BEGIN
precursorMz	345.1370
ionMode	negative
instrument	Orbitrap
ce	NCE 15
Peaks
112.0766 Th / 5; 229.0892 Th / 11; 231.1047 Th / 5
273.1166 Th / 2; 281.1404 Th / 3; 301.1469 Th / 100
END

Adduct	[M-H]-
Formula	C17H19FN4O3
Fragments	301.1469 C16H18FN4O-, 231.1047 C12H12FN4-, 229.0892 C12H10FN4-
Neutral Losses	CO2 (carbon dioxide) to 301.1469
Groups	carboxylic acid, amide, benzene ring, aryl fluoride
Smiles	CC(C)(C(=O)O)C(=O)N1CCn2c(Cc3ccccc3F)nnc2C1
